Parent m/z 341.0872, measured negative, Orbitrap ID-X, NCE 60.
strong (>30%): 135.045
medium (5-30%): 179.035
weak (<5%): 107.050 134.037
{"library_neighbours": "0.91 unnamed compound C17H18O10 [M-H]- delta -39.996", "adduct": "[M-H]-", "formula": "C15H18O9", "fragments": "179.035 C9H7O4-; 135.045 C8H7O2-; 134.037 C8H6O2-", "rdbe": "7", "smiles": "C(=CC(=O)O)c1ccc(O)c(OC2OC(CO)C(O)C(O)C2O)c1", "name": "Caffeic acid 3-glucoside"}
